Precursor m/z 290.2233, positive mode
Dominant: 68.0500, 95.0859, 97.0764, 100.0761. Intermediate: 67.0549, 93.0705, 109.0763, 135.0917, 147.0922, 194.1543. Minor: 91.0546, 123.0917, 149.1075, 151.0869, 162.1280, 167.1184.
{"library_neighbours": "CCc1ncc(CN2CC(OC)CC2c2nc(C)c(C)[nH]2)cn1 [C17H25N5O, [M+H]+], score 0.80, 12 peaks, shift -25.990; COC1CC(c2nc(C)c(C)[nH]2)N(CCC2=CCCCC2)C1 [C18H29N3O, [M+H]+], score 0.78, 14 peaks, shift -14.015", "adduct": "[M+H]+", "formula": "C17H27N3O", "precursor_ion": "C17H28N3O+", "rdbe": "6", "smiles": "COC1CC(c2nc(C)c(C)[nH]2)N(CC2=CCCCC2)C1", "instrument": "Bruker timsTOF Pro 2", "collision_energy": "40 eV", "ccs": "168.4"}
